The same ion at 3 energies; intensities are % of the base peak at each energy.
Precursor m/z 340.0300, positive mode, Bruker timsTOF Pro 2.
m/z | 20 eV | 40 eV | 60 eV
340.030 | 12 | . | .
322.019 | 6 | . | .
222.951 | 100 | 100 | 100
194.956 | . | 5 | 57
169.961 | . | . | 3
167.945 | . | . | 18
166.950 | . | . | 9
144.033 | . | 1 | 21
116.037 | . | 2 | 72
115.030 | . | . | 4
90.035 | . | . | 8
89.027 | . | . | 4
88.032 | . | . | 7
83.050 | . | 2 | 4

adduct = [M+H]+
formula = C13H14BrN3O3
smiles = O=C(NC1CCOCC1O)c1cnn2cccc(Br)c12
name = rac-4-bromo-N-[(3R,4S)-3-hydroxyoxan-4-yl]pyrazolo[1,5-a]pyridine-3-carboxamide
